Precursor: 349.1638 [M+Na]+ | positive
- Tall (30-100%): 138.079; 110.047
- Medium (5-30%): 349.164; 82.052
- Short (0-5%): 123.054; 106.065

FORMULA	C18H22N4O2
SMILES	N#Cc1ccccc1N1CCCN(C(=O)CNC(=O)C2CC2)CC1
INSTRUMENT	Bruker timsTOF Pro 2
COLLISION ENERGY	40 eV
CCS	178.7
